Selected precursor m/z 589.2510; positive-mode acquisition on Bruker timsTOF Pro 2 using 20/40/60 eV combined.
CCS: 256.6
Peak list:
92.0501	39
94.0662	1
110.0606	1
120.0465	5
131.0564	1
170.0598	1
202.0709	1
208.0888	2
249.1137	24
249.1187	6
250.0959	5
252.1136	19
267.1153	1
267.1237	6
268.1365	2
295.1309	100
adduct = [2M+H]+
neutral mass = 294.1229
formula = C15H14N6O
fragments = 295.1309 C15H15N6O+, 92.0501 C6H6N+
smiles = Cc1cccc(C(=O)Nc2cccc(-n3nnnc3C)c2)n1
